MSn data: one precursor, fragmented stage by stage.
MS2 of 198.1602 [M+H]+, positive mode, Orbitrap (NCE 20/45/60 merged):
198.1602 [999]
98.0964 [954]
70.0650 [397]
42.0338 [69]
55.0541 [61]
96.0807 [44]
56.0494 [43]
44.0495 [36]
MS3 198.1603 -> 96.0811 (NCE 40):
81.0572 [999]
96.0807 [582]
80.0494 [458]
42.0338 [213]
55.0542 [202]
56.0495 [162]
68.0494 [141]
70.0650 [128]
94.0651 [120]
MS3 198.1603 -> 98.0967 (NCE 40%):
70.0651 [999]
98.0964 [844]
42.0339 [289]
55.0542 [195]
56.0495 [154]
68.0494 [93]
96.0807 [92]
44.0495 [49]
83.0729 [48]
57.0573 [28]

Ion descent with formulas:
C10H20N3O+ -(C4H10N2O)-> C6H10N+
C10H20N3O+ -(C4H8N2O)-> C6H12N+
1. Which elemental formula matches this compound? C10H19N3O
2. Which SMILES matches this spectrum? CN1CCCC(N2CCNCC2=O)C1
